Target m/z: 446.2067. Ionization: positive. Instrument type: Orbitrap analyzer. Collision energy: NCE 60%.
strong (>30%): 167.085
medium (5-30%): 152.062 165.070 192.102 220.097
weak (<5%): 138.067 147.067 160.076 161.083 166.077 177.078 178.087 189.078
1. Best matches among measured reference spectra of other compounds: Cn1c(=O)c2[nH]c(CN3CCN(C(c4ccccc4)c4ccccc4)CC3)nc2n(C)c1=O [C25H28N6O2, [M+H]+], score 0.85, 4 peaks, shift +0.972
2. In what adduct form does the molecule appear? [M+H]+
3. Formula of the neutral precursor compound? C26H27N3O4
4. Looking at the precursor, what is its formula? C26H28N3O4+
5. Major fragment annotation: 220.097 C12H14NO3+; 192.102 C11H14NO2+; 189.078 C11H11NO2+; 167.085 C13H11+; 165.070 C13H9+
6. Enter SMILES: COc1ccc(N2CC(NC(=O)NC(c3ccccc3)c3ccccc3)CC2=O)cc1OC
